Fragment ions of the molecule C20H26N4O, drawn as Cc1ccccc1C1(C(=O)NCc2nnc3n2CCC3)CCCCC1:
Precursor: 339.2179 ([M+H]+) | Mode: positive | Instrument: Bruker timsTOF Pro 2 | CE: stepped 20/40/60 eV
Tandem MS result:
| m/z | rel. int. |
|---|---|
| 105.070 | 100 |
| 339.219 | 77 |
| 139.098 | 53 |
| 110.071 | 21 |
| 122.071 | 20 |
| 173.133 | 9 |
| 79.054 | 6 |
| 77.038 | 5 |
CCS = 185.9
